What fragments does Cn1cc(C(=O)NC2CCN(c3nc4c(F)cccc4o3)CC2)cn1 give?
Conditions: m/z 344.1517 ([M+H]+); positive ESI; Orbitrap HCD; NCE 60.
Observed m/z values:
Large (30-100%): 109.0395 [C5H5N2O+]
Medium (5-30%): 165.0459 [C8H6FN2O+]
